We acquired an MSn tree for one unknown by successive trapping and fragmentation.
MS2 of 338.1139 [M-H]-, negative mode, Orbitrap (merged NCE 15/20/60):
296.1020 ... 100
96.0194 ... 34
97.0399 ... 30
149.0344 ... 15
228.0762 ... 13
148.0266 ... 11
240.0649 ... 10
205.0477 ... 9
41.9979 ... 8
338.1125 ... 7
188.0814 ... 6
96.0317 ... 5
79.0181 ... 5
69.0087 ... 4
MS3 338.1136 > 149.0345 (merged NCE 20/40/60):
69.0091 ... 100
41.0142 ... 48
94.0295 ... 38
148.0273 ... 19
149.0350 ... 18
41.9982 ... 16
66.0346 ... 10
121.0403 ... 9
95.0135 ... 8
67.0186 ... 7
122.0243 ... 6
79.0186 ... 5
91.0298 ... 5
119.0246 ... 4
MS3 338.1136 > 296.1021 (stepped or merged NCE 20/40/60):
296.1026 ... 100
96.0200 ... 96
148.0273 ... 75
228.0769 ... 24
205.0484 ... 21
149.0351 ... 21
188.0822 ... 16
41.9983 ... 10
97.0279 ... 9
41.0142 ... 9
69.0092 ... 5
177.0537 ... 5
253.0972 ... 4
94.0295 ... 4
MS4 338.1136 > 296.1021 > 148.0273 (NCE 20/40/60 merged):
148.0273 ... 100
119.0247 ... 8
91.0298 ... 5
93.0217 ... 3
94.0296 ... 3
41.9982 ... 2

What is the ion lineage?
C18H16N3O4- -(C2H2O)-> C16H14N3O3- -(C9H10NO)-> C7H4N2O2-
FORMULA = C18H17N3O4
SMILES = Cc1cc(NC(=O)C(Cc2ccccc2)NC(=O)c2ccco2)no1
